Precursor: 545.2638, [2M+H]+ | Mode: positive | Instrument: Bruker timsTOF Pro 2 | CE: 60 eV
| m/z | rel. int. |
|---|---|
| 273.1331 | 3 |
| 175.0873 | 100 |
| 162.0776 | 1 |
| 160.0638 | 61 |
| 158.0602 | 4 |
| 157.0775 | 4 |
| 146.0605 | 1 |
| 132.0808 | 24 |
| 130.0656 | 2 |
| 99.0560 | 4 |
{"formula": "C14H16N4O2", "fragments": "175.0873 C10H11N2O+; 158.0602 C10H8NO+; 132.0808 C9H10N+", "smiles": "c1(CNc2cccc3c2CCNC3=O)nc(CC)no1"}
